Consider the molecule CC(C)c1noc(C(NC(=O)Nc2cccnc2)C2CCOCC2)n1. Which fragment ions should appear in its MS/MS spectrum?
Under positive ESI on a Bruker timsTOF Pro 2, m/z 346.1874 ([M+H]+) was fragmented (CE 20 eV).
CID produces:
Big peaks (> 30 %) at m/z 121.0401 [C6H5N2O+].
Mid-size peaks (5–30 %) at m/z 114.0917 [C6H12NO+]	226.1554 [C11H20N3O2+]	346.1878 [C17H24N5O3+].
Small peaks (≤ 5 %) at m/z 95.0605 [C5H7N2+]	97.0648 [C6H9O+]	188.1072.
CCS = 192.9
